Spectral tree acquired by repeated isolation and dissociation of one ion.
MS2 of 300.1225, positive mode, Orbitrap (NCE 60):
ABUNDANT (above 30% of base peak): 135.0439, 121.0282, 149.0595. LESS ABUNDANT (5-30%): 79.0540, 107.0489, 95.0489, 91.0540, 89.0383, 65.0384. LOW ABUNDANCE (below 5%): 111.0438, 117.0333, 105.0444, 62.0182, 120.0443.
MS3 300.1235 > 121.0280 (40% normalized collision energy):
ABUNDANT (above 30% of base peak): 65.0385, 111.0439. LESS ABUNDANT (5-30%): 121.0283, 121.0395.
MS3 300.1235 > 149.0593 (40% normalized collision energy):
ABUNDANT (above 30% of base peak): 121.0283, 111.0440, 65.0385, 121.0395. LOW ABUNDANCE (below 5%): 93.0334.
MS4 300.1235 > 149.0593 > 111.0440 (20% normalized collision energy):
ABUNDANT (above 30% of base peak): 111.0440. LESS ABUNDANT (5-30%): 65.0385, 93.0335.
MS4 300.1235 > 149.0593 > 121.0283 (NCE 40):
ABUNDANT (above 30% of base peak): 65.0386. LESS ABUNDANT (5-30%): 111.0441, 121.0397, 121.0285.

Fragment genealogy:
C17H18NO4+ -(C10H13NO2)-> C7H5O2+
C17H18NO4+ -(C8H9NO2)-> C9H9O2+ -(C3H2)-> C6H7O2+
C17H18NO4+ -(C8H9NO2)-> C9H9O2+ -(C2H4)-> C7H5O2+
Ion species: [M+H]+. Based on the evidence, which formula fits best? C17H17NO4. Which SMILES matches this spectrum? CCOc1ccc(C(=O)NCc2cccc(C(=O)O)c2)cc1.
